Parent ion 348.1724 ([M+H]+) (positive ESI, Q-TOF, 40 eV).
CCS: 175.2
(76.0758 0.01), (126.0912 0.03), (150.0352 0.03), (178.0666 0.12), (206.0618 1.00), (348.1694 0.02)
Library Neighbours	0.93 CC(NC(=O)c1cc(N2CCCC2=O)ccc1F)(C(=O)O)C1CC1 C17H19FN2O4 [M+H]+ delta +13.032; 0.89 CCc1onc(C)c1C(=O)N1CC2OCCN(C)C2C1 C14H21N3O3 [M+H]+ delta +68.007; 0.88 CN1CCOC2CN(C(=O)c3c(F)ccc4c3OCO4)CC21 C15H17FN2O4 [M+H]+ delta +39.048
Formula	C18H22FN3O3
Fragments	206.0618 C11H9FNO2+; 178.0666 C10H9FNO+; 150.0352 C8H5FNO+
Groups	amide; lactam; tertiary amine; benzene ring; morpholine; pyrrolidine; aryl fluoride
Smiles	CN1CCOC2CN(C(=O)c3cc(N4CCCC4=O)ccc3F)CC21
Name	1-{3-[(4aS,7aR)-4-methyl-octahydropyrrolo[3,4-b][1,4]oxazine-6-carbonyl]-4-fluorophenyl}pyrrolidin-2-one
